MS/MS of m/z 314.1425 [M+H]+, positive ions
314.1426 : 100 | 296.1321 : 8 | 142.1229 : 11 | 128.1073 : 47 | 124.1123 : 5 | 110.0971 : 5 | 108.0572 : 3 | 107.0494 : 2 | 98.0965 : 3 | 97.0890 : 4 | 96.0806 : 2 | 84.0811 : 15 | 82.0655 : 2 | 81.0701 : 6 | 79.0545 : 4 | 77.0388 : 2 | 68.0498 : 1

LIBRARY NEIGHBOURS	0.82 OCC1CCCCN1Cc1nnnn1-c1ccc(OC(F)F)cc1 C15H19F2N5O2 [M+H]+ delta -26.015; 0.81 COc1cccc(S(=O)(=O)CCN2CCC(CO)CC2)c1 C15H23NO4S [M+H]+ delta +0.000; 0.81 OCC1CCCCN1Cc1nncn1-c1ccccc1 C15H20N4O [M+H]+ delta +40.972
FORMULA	C15H23NO4S
NEUTRAL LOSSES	H2O (water) to 296.1321
SMILES	COc1cccc(S(=O)(=O)CCN2CCCCC2CO)c1
INSTRUMENT	Bruker timsTOF Pro 2
COLLISION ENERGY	20/40/60 eV combined
CCS	171.3
